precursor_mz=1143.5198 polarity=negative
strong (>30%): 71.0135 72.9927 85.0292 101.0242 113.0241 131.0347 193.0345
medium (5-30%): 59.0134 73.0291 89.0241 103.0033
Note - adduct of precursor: [M-H]-
Based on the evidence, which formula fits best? C55H84O25
Q: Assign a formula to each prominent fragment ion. 193.0345 C6H9O7-; 113.0241 C5H5O3-; 72.9927 C2HO3-
Which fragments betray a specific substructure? 113.0241 = hexuronic-acid or hexose ring fragment, 59.0134 = acetate or sugar cross-ring ion
Into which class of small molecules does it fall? Terpene glycosides
What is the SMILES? CC(=O)OC1C(C)OC(OC(=O)C23CCC(C)(C)CC2C2=CCC4C5(C)CC(O)C(OC6OC(C(=O)O)C(O)C(O)C6O)C(C)(C(=O)O)C5CCC4(C)C2(C)CC3)C(OC2OC(C)C(O)C(O)C2O)C1OC1OCC(O)(CO)C1O
Which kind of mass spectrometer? Orbitrap ID-X
CE: stepped or merged NCE 20/45/60
